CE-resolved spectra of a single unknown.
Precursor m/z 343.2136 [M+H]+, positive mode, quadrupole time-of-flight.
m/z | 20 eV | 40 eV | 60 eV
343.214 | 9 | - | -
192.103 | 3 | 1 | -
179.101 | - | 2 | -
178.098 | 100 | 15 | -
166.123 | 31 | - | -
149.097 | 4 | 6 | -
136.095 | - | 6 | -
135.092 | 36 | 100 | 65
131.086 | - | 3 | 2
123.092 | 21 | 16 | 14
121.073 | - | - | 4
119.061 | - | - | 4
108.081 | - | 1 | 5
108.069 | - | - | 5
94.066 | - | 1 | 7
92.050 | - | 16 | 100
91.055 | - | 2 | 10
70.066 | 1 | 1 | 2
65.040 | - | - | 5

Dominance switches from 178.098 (C9H12N3O+) to 92.050 (C6H6N+) across the collision energy range.
1. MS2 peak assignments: 178.098 C9H12N3O+, 166.123 C10H16NO+, 135.092 C8H11N2+, 123.092 C7H11N2+, 92.050 C6H6N+, 91.055 C7H7+
2. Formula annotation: C19H26N4O2
3. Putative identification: N-{[2-(dimethylamino)pyridin-3-yl]methyl}-2-(5-ethylfuran-2-yl)pyrrolidine-1-carboxamide
4. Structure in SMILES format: CCc1ccc(C2CCCN2C(=O)NCc2cccnc2N(C)C)o1
